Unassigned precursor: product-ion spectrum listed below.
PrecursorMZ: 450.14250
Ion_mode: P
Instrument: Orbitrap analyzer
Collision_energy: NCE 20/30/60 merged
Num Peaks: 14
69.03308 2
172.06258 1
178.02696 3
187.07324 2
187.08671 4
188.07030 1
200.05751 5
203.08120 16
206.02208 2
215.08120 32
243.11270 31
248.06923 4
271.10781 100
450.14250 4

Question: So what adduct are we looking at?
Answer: [M+H]+
Question: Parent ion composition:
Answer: C22H20F4N3O3+
Question: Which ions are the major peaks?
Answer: 271.10781 C15H15N2O3+; 248.06923 C11H10F4NO+; 243.11270 C14H15N2O2+; 215.08120 C12H11N2O2+; 203.08120 C11H11N2O2+; 200.05751 C11H8N2O2+; 187.08671 C11H11N2O+
Question: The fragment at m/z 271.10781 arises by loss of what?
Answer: C7H5F4N
Question: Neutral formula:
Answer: C22H19F4N3O3
Question: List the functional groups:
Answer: amide; methoxy; benzene ring; trifluoromethyl; aryl fluoride
Question: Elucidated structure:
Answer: COc1ccc(-c2ccc(=O)n(CCCC(=O)Nc3ccc(F)c(C(F)(F)F)c3)n2)cc1
